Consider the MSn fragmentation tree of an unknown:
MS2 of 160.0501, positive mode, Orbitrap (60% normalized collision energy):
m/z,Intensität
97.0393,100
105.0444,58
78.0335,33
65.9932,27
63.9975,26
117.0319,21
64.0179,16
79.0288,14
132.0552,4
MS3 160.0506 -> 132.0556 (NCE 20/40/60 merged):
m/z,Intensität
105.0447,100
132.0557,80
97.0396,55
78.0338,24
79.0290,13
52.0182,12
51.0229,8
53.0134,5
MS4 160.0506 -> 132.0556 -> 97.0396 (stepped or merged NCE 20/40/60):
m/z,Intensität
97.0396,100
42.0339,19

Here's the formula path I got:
C8H6N3O+ -(CO)-> C7H6N3+
Adduct	[M+H-H2O]+
Formula	C8H7N3O2
Smiles	Cc1nn2cccnc2c1C(=O)O
Name	2-methylpyrazolo[1,5-a]pyrimidine-3-carboxylic acid
